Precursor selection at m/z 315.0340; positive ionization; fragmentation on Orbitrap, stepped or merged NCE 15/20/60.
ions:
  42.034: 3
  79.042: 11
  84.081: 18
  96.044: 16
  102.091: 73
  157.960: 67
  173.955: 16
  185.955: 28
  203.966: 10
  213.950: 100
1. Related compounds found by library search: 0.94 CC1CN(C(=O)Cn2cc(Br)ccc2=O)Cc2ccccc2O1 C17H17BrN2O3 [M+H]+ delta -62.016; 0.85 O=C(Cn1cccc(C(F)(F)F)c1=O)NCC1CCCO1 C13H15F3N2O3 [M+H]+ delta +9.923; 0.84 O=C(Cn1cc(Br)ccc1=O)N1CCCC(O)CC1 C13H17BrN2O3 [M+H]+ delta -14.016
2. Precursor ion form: [M+H]+
3. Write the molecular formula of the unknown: C12H15BrN2O3
4. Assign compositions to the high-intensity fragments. 213.950 C7H5BrNO2+, 185.955 C6H5BrNO+, 173.955 C5H5BrNO+, 157.960 C5H5BrN+, 102.091 C5H12NO+, 96.044 C5H6NO+, 84.081 C5H10N+, 79.042 C5H5N+
5. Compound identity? 5-bromo-1-[2-(3-ethyl-3-hydroxyazetidin-1-yl)-2-oxoethyl]-1,2-dihydropyridin-2-one
6. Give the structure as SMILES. CCC1(O)CN(C(=O)Cn2cc(Br)ccc2=O)C1
